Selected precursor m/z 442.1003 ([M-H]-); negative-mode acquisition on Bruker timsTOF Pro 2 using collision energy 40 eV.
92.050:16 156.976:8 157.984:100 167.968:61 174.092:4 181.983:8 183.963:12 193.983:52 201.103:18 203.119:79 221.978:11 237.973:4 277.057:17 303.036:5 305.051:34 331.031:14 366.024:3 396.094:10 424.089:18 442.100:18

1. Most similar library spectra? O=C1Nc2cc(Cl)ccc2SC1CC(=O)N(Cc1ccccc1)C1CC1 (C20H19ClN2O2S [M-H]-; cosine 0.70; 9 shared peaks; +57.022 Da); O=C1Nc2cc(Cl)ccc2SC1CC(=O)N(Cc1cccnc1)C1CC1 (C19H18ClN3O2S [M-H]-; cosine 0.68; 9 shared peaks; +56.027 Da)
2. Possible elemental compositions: C22H22ClN3O3S (+1.2 ppm), C15H26Cl2F3NO6 (-3.0 ppm), C16H27Cl2N3O5S (+6.2 ppm), C10H19F6N9S2 (-7.5 ppm), C13H21F3N7O3PS (-9.1 ppm); 274 CHNOPSFCl formulas within 10 ppm
3. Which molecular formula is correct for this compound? C22H22ClN3O3S
4. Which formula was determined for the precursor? C22H21ClN3O3S-
5. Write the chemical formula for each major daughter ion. 305.051 C15H14ClN2OS-, 203.119 C12H15N2O-, 193.983 C9H5ClNS-, 167.968 C7H3ClNS-, 157.984 C6H5ClNS-
6. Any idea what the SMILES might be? O=C(Nc1ccccc1)C1CCCN(C(=O)CC2Sc3ccc(Cl)cc3NC2=O)C1
